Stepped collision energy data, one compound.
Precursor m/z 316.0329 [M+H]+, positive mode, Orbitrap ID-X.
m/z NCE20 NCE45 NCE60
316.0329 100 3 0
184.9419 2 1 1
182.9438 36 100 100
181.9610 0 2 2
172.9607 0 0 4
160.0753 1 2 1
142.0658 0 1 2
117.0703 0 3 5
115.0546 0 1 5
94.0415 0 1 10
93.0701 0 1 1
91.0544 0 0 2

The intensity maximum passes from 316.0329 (C16H15BrNO+) at low energy to 182.9438 (C7H4BrO+) at high energy.
Fragments	182.9438 C7H4BrO+
Formula	C16H14BrNO
Smiles	O=C(c1ccccc1Br)N1CCc2ccccc2C1
